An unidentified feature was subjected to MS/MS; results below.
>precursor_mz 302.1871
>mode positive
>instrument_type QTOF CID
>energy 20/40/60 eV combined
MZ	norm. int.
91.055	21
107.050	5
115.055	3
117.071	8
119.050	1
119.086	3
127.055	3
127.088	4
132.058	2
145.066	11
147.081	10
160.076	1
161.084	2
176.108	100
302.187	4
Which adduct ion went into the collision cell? [M+H]+
What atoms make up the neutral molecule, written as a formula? C17H23N3O2
Structure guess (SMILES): CC(C)(C)c1noc(CNC2CCc3ccccc3OC2)n1
